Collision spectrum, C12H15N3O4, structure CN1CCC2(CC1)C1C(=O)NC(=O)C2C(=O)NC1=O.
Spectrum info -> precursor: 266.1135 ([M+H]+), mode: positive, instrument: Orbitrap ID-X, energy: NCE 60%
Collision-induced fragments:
mz,intensity,formula
70.0649,999,C4H8N+
136.0755,738,C8H10NO+
164.0705,637,C9H10NO2+
110.0962,345,C7H12N+
108.0806,286,C7H10N+
94.0649,278,C6H8N+
44.0494,275,C2H6N+
166.0498,204,C8H8NO3+
266.1135,204,C12H16N3O4+
138.0912,165,C8H12NO+
112.0755,143,C6H10NO+
153.1021,140,C8H13N2O+
